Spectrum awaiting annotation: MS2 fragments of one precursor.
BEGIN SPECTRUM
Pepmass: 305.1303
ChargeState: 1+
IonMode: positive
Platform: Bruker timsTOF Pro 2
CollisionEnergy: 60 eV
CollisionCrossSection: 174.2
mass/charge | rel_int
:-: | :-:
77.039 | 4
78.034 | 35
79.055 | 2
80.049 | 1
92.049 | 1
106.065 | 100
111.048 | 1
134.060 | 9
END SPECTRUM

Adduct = [M+H]+
Formula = C16H17FN2O3
Smiles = COc1cc(OC)c(NC(=O)CCc2ccccn2)cc1F
Name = N-(5-fluoro-2,4-dimethoxyphenyl)-3-(pyridin-2-yl)propanamide
